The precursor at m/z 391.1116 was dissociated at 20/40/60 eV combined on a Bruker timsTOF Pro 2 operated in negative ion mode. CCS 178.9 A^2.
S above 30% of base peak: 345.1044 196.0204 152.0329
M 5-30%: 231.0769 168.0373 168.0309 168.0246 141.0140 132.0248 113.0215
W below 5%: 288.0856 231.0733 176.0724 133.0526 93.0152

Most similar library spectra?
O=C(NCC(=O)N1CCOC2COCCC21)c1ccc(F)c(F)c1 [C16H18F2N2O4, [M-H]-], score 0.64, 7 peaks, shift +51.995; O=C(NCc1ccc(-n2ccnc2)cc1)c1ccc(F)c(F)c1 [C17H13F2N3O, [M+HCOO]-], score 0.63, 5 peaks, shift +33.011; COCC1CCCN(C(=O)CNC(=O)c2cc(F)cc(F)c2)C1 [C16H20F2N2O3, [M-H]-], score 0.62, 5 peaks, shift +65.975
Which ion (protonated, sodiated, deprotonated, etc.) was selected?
[M+HCOO]-
Formula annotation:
C18H16F2N2O3
Exercise: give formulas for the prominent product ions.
345.1044 C18H15F2N2O3-; 231.0769 C12H11N2O3-; 152.0329 C8H4F2N-; 132.0248 C8H3FN-; 113.0215 C6H3F2-
Proper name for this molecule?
2-[(3,4-difluorophenyl)formamido]-N-(2,3-dihydro-1-benzofuran-5-yl)-N-methylacetamide
Proposed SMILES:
O=C(CNC(=O)c1ccc(F)c(F)c1)N(C)c1ccc2c(c1)CCO2
